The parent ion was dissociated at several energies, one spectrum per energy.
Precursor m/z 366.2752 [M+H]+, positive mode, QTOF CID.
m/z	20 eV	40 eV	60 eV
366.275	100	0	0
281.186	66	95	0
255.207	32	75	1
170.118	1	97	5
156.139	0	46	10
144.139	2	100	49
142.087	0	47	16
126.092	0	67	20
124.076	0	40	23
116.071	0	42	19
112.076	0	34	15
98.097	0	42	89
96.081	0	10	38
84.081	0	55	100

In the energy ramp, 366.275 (C20H36N3O3+) starts as the base peak and 84.081 (C5H10N+) ends as it.
Fragmentation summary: 281.186 C15H25N2O3+; 255.207 C14H27N2O2+; 170.118 C9H16NO2+; 156.139 C9H18NO+; 144.139 C8H18NO+; 142.087 C7H12NO2+; 126.092 C7H12NO+; 124.076 C7H10NO+
Formula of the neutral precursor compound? C20H35N3O3
Any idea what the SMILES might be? CCOCC1CCCN(C(=O)C2CCCN(C(=O)NC3CCCC3)C2)C1
Common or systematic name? N-cyclopentyl-3-[3-(ethoxymethyl)piperidine-1-carbonyl]piperidine-1-carboxamide
